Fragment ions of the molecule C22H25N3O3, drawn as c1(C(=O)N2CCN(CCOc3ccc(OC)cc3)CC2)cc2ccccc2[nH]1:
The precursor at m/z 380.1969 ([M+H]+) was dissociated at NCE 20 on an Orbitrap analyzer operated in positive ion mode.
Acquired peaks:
pico 237.160 intens. 1.000 = C13H21N2O2+, pico 380.197 intens. 0.270 = C22H26N3O3+, pico 144.044 intens. 0.151 = C9H6NO+, pico 263.139 intens. 0.061 = C14H19N2O3+, pico 187.087 intens. 0.040 = C11H11N2O+, pico 235.145 intens. 0.027 = C13H19N2O2+, pico 256.145 intens. 0.026 = C15H18N3O+
